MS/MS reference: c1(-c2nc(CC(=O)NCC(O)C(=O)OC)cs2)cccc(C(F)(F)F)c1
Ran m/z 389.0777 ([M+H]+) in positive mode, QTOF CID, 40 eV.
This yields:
- 120.0666 / 7 C4H10NO3+
- 242.0258 / 100
- 269.0362 / 8
- 270.0199 / 15
- 311.0457 / 3 C14H10F3N2OS+
- 371.0673 / 8 C16H14F3N2O3S+
